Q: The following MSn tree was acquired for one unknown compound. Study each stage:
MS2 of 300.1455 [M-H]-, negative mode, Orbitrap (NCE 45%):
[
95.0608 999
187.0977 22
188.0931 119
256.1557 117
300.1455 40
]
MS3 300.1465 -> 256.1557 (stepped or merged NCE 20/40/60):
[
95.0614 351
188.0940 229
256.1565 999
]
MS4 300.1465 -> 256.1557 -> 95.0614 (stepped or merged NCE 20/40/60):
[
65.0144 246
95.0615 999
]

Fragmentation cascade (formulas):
C15H18N5O2- -(CO2)-> C14H18N5- -(C9H11N3)-> C5H7N2-
Q: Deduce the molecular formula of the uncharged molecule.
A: C15H19N5O2
Q: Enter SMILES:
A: Cc1cc(C)n(-c2ccc(N3CCCC(C(=O)O)C3)nn2)n1
